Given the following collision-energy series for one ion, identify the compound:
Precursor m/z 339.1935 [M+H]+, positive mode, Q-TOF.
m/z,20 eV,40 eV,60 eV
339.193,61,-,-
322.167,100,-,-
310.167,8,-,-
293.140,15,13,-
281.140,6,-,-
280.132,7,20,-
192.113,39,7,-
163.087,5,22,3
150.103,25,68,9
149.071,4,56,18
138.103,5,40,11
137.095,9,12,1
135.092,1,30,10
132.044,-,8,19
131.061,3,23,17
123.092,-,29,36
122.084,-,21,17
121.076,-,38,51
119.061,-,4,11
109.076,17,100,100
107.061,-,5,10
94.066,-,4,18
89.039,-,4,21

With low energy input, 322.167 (C18H20N5O+) is the prominent product ion; with high energy input, 109.076 (C6H9N2+) is.
Write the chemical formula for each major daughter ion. 322.167 C18H20N5O+, 293.140 C17H17N4O+, 280.132 C16H16N4O+, 150.103 C8H12N3+, 138.103 C7H12N3+, 135.092 C8H11N2+, 131.061 C8H7N2+, 123.092 C7H11N2+. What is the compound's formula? C18H22N6O. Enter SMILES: o1nc(-c2ccc(CN)cc2)nc1C1CNCC1c1cnn(C)c1C.
